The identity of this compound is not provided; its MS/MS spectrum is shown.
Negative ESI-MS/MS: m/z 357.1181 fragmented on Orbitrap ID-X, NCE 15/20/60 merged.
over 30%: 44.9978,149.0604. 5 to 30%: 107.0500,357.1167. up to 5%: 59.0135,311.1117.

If [M+HCOO]- is correct, the neutral compound is 357.1181 - 44.9982 = 312.1199 Da.
23 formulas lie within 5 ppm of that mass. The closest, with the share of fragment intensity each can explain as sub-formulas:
C12H12N10O +1.1 ppm, 100%
C12H20N6S2 +2.6 ppm, 100%
C15H20O7 -3.2 ppm, 100%
C17H14F2N4 +4.0 ppm, 100%
Tie-break: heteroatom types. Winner C15H20O7 (-3.2 ppm, RDBE 6); runner-up C12H12N10O needs more element kinds.
Main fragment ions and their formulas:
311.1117 C15H19O7-, loss of formic acid from the adduct (CH2O2)
149.0604 C9H9O2-, loss of C7H12O7
107.0500 C7H7O-, loss of C9H14O8
44.9978 CHO2-, loss of C15H20O7
Bond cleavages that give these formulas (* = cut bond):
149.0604 *Oc1cccc(C)c1C(C)=O
107.0500 *Oc1cccc(C)c1*
What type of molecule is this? Carbohydrates and carbohydrate conjugates
Thus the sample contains Juniperoside III (C15H20O7), drawn as CC(=O)c1c(C)cccc1OC1OC(CO)C(O)C(O)C1O.
